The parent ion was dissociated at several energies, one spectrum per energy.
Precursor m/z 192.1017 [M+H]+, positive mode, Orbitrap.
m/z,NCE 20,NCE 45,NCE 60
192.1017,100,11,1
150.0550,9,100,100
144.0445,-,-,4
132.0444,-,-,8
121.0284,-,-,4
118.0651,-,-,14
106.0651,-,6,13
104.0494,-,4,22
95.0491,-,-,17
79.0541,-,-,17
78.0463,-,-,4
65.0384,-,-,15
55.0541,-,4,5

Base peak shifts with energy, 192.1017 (C11H14NO2+) first, then 150.0550 (C8H8NO2+) at the top of the ramp.
Question: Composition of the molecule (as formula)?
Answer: C11H13NO2
Question: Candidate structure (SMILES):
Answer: O=C(O)c1cccc(N2CCCC2)c1
